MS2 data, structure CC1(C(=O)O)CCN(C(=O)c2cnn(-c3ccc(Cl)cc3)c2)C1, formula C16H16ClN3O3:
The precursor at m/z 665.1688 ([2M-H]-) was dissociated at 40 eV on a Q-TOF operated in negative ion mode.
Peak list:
strong (>30%): 332.0805
medium (5-30%): 288.0908
weak (<5%): 177.0222
